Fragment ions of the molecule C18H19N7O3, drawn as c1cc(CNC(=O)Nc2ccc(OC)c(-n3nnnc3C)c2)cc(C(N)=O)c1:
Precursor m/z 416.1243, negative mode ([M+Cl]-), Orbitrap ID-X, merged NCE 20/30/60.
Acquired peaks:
#m/z, intensité (%)
41.9981, 11
106.0406, 4
146.0355, 6
157.0402, 3
160.0511, 6
161.0589, 13
175.0508, 100
187.0384, 2
189.0650, 21
202.0618, 2
204.0885, 18
380.1475, 57
416.1239, 6
